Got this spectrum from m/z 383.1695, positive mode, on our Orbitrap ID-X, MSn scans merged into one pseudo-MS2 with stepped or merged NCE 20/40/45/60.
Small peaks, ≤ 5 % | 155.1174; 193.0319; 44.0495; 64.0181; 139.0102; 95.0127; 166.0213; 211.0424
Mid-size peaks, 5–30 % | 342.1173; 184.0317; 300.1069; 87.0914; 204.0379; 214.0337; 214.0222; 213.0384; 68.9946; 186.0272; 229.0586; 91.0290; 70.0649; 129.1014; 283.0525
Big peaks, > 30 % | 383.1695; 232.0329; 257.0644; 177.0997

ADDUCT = [M+Na]+
FORMULA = C18H24N4O4
GROUPS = amide, urea, benzene ring, pyrrolidine
SMILES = NC(=O)COc1cccc(CNC(=O)N2CCCC2C(=O)NC2CC2)c1
